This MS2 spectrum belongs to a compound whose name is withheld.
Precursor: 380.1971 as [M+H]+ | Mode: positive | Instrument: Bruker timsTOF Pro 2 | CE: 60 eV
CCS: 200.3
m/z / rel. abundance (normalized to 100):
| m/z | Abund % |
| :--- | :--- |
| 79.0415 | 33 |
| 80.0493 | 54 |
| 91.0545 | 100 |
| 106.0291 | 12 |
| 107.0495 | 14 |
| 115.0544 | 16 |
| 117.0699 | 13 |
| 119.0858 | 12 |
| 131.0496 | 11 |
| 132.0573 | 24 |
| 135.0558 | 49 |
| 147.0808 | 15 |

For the [M+H]+ case the neutral comes to 380.1971 - 1.0073 = 379.1898 Da.
58 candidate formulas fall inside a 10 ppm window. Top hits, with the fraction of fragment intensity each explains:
C22H25N3O3 +0.6 ppm, 100%
C15H25N9OS -1.2 ppm, 100%
C19H26FN3O4 -2.4 ppm, 100%
Rather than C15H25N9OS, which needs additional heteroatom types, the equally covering C22H25N3O3 is selected (+0.6 ppm, RDBE 12).
Subformula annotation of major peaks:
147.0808 C10H11O+, loss of C12H15N3O2
135.0558 C7H7N2O+, loss of C15H19NO2
115.0544 C9H7+, loss of C13H19N3O3
107.0495 C7H7O+, loss of C15H19N3O2
91.0545 C7H7+, loss of C15H19N3O3
80.0493 C5H6N+, loss of C17H20N2O3
79.0415 C5H5N+, loss of C17H21N2O3
Cleavage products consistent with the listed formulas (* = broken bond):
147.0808 *C1(c2ccccc2OC)CC1
115.0544 *c1ccccc1C1(*)CC1
107.0495 *c1ccccc1OC
80.0493 *c1ccncc1
Solution: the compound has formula C22H25N3O3 and SMILES COc1ccccc1C1(C(=O)NC2CCN(C(=O)c3ccncc3)CC2)CC1.
